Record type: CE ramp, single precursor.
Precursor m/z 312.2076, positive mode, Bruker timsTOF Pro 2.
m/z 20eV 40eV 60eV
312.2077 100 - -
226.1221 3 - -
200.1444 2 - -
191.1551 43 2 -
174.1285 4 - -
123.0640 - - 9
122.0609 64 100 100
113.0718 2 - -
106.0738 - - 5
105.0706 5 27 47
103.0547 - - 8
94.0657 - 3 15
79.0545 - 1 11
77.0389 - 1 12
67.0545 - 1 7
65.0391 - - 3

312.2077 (C19H26N3O+) rules the low-energy spectrum, and 122.0609 (C7H8NO+) rules the high-energy one.
1. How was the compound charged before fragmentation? [M+H]+
2. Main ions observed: 191.1551 C12H19N2+, 122.0609 C7H8NO+, 105.0706 C8H9+, 94.0657 C6H8N+, 79.0545 C6H7+, 77.0389 C6H5+
3. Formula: C19H25N3O
4. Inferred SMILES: Cc1ccc(CN2CCC(NC(=O)c3cc(C)[nH]c3C)C2)cc1
